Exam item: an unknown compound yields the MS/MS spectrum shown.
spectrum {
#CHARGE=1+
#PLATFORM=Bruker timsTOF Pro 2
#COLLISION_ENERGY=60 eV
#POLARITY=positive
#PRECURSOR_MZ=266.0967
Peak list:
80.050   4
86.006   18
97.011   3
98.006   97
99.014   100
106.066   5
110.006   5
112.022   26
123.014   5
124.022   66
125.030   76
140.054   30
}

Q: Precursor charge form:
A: [M+H]+
Q: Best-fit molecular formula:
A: C12H15N3O2S
Q: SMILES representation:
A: CCC(C)(NC(=O)c1cc(C)no1)c1nccs1
